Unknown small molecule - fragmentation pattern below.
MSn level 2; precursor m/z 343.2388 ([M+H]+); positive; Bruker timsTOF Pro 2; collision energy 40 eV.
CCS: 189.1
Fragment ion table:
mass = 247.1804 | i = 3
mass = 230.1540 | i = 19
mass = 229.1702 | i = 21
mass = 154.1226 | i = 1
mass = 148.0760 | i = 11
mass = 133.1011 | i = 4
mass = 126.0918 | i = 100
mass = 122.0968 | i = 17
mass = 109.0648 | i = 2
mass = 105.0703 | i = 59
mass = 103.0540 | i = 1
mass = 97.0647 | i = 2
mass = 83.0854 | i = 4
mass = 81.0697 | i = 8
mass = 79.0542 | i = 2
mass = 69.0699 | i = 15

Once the [M+H]+ adduct is accounted for, M = 343.2388 - 1.0073 = 342.2315 Da.
Within 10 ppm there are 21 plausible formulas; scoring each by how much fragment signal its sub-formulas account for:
C18H31FN2O3 -1.0 ppm, 80%
C21H30N2O2 +2.3 ppm, 100%
C16H31ClN6 +4.8 ppm, 45%
C14H27FN8O +6.8 ppm, 100%
C18H34N2O2S -7.5 ppm, 80%
Result: C21H30N2O2 (+2.3 ppm, RDBE 8). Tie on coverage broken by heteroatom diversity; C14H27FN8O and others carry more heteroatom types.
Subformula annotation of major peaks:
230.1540 C15H20NO+, loss of C6H11NO
229.1702 C15H21N2+, loss of C6H10O2
148.0760 C9H10NO+, loss of C12H21NO
126.0918 C7H12NO+, loss of C14H19NO
122.0968 C8H12N+, loss of C13H19NO2
105.0703 C8H9+, loss of C13H22N2O2
83.0854 C6H11+, loss of C15H20N2O2
81.0697 C6H9+, loss of C15H22N2O2
69.0699 C5H9+, loss of C16H22N2O2
Proposed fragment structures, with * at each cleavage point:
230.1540 *C1CCC(C(=O)NCCc2ccccc2)CC1
148.0760 *C(=O)NCCc1ccccc1
122.0968 *NCCc1ccccc1
105.0703 *CCc1ccccc1
Verdict: O=C(NCCc1ccccc1)C1CCC(NC(=O)C2CCCC2)CC1 (formula C21H30N2O2).
